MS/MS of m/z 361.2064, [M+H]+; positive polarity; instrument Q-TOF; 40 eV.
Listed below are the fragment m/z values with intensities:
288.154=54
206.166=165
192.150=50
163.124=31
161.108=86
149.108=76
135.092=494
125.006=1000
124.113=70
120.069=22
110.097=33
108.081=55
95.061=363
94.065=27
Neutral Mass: 360.1984
Precursor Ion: C19H29N4OS+
Fragments: 135.092 C8H11N2+, 125.006 C6H5OS+, 95.061 C5H7N2+
Formula: C19H28N4OS
Rdbe: 8
Groups: amide, tertiary amine, piperidine, thiophene, pyrazole
Smiles: CCN1CCCC(CN(C)C(=O)c2sccc2C)C1c1cnn(C)c1
Name: N-{[(2R,3S)-1-ethyl-2-(1-methyl-1H-pyrazol-4-yl)piperidin-3-yl]methyl}-N,3-dimethylthiophene-2-carboxamide
